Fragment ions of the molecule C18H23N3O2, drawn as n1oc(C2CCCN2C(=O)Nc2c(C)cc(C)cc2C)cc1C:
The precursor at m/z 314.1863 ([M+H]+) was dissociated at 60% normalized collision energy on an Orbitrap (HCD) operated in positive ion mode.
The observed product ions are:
| Ion m/z | Abundance (%) | Ion |
| ----- | ----- | ----- |
| 67.054 | 19 |  |
| 70.065 | 100 | C4H8N+ |
| 82.028 | 16 | C4H4NO+ |
| 96.080 | 8 | C6H10N+ |
| 112.075 | 8 | C6H10NO+ |
| 119.085 | 6 | C9H11+ |
| 124.075 | 7 | C7H10NO+ |
| 134.096 | 7 | C9H12N+ |
